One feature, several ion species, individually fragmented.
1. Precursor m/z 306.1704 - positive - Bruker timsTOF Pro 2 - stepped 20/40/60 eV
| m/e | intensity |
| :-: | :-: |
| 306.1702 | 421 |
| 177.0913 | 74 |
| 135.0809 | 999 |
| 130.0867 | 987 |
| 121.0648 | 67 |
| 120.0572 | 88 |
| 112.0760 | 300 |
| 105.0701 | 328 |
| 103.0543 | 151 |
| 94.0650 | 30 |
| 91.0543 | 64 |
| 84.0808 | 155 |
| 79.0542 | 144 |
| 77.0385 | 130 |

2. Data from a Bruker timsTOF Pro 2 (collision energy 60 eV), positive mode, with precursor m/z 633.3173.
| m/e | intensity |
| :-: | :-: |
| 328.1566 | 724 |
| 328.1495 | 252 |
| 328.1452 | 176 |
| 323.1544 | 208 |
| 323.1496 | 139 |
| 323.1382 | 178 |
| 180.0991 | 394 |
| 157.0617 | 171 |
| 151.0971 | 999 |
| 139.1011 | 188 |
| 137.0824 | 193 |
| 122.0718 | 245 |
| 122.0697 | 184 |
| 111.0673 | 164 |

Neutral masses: 305.1631 from 306.1704 as [M+H]+, 305.1640 from 633.3173 as [2M+Na]+.
{"formula": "C17H23NO4", "fragments": "from the [M+H]+ precursor, 135.0809 C9H11O+, 130.0867 C6H12NO2+, 112.0760 C6H10NO+, 105.0701 C8H9+, 84.0808 C5H10N+", "smiles": "COc1cccc(C(C)CC(=O)N2CCC(C(=O)O)CC2)c1"}
